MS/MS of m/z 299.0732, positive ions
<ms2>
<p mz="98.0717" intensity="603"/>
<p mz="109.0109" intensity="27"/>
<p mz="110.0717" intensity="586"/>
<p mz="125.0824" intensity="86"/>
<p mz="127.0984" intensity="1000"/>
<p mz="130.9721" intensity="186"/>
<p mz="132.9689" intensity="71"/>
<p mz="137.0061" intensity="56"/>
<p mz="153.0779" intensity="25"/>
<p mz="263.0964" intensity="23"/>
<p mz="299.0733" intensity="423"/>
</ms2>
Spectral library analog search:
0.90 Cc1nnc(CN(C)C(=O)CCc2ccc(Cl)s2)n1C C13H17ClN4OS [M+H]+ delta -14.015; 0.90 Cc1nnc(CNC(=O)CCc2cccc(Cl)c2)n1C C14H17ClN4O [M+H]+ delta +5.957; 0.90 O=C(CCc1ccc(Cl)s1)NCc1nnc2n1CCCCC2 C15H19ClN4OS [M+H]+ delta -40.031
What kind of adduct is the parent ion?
[M+H]+
Chemical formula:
C12H15ClN4OS
Best-matching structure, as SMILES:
Cc1nnc(CNC(=O)CCc2ccc(Cl)s2)n1C
Compound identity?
3-(5-chlorothiophen-2-yl)-N-[(4,5-dimethyl-4H-1,2,4-triazol-3-yl)methyl]propanamide
Instrument:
Bruker timsTOF Pro 2
Which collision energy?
stepped 20/40/60 eV
Collision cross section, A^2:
157.5
